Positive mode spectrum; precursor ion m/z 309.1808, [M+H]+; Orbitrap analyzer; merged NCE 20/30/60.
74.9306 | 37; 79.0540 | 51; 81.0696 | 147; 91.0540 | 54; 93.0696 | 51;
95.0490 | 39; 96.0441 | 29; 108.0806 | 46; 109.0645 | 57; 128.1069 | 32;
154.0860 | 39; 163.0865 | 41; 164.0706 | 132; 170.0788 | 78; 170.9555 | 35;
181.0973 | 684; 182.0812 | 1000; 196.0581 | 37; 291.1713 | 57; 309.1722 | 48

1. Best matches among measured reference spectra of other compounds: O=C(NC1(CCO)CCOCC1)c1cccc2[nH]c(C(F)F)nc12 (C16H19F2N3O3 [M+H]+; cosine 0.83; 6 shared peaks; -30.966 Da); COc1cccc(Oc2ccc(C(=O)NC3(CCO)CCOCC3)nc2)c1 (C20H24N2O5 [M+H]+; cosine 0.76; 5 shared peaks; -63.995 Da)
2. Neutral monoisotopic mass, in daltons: 308.1736
3. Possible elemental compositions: C16H24N2O4 (-0.3 ppm), C9H24N8O2S (-2.5 ppm), C10H25N6O3P (+3.1 ppm); 11 CHNOPSFCl formulas within 5 ppm
4. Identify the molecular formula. C16H24N2O4
5. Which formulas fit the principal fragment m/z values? 181.0973 C9H13N2O2+; 164.0706 C9H10NO2+; 81.0696 C6H9+
6. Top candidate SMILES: CCc1[nH]c(=O)c(C(=O)NC2(CCO)CCOCC2)cc1C
